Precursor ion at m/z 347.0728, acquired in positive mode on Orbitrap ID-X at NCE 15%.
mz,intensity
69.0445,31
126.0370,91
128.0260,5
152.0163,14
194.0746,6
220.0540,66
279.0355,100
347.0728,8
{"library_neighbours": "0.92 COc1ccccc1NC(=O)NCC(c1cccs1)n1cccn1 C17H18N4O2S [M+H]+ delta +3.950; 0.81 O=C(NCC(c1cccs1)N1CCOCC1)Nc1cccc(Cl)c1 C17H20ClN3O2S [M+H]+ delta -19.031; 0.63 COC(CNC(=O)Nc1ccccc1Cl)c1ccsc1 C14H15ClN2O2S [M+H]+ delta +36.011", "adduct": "[M+H]+", "candidate_formulas": "C16H15ClN4OS (0.0 ppm), C15H17Cl2FN2O2 (+1.2 ppm), C9H6F4N10O (-2.0 ppm); 57 CHNOPSFCl formulas within 5 ppm", "formula": "C16H15ClN4OS", "fragments": "279.0355 C13H12ClN2OS+; 220.0540 C10H10N3OS+; 194.0746 C9H12N3S+; 152.0163 C7H6NOS+; 128.0260 C6H7ClN+; 126.0370 C6H8NS+; 69.0445 C3H5N2+", "smiles": "c1cc(C(CNC(=O)Nc2ccccc2Cl)n2cccn2)cs1"}
